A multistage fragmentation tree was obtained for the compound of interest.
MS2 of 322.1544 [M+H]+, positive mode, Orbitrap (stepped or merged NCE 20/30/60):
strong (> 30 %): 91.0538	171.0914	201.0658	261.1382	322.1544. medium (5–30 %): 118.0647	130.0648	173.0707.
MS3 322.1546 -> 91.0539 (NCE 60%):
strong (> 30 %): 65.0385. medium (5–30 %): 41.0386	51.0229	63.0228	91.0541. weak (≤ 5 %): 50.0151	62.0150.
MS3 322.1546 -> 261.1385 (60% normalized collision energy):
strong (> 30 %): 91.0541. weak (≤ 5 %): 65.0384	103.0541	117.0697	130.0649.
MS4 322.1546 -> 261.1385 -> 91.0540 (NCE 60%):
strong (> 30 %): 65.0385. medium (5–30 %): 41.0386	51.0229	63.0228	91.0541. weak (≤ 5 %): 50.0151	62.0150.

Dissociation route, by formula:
C19H20N3O2+ -(C12H13N3O2)-> C7H7+
C19H20N3O2+ -(CH3NO2)-> C18H17N2+ -(C11H10N2)-> C7H7+
FORMULA	C19H19N3O2
SMILES	CC(NC(=O)OCc1ccccc1)c1ncc(-c2ccccc2)[nH]1
